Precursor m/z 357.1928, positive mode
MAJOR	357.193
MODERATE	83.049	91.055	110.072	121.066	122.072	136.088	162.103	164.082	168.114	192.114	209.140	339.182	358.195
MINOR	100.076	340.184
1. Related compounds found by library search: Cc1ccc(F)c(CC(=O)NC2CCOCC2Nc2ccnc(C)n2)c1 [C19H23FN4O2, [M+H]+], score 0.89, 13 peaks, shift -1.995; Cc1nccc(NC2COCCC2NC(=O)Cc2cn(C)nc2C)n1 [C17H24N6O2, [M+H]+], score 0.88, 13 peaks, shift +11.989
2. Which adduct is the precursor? [M+H]+
3. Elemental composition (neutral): C19H24N4O3
4. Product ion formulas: 339.182 C19H23N4O2+; 209.140 C10H17N4O+; 192.114 C10H14N3O+; 164.082 C8H10N3O+; 122.072 C6H8N3+; 121.066 C8H9O+; 110.072 C5H8N3+; 91.055 C7H7+
5. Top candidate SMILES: COc1ccccc1CC(=O)NC1CCOCC1Nc1ccnc(C)n1
6. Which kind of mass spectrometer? Bruker timsTOF Pro 2
7. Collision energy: stepped 20/40/60 eV
8. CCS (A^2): 187.9
